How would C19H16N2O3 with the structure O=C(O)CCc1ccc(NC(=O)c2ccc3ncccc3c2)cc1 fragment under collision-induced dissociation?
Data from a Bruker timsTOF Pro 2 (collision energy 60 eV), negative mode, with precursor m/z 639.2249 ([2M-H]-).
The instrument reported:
LARGE | 319.1088
MEDIUM | 190.0521 247.0858 275.1180
SMALL | 118.0311 170.0605
Collision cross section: 243.8
